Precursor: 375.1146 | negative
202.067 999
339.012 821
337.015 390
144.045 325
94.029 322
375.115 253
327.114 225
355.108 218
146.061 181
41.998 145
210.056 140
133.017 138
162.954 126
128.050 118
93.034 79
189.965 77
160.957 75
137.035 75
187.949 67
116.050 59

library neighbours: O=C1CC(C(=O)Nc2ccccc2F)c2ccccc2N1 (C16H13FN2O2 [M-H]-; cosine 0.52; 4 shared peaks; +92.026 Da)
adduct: [M-H]-
neutral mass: 376.1223
formula: C22H17FN2O3
diagnostic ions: 41.998 = cyanate
smiles: O=C1CC(C(=O)Nc2c(F)cccc2Oc2ccccc2)c2ccccc2N1
instrument: Orbitrap ID-X
collision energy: NCE 15/20/60 merged
